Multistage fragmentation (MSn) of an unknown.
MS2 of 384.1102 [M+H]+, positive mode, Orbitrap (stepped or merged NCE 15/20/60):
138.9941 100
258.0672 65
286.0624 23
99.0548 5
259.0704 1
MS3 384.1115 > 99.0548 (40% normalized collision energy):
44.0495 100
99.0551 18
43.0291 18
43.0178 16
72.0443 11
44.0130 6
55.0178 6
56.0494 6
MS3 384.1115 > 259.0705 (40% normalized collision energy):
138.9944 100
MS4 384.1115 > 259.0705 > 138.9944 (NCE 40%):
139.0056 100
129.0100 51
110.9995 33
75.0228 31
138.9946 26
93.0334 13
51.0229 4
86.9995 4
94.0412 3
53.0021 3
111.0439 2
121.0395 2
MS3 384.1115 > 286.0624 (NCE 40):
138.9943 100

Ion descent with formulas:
C20H19ClN3O3+ -(C16H12ClNO2)-> C4H7N2O+
C20H19ClN3O3+ -(C4H6N2O)-> C16H13ClNO2+
FORMULA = C20H18ClN3O3
SMILES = Cc1cc(NC(=O)C(Cc2ccccc2)NC(=O)c2ccccc2Cl)no1
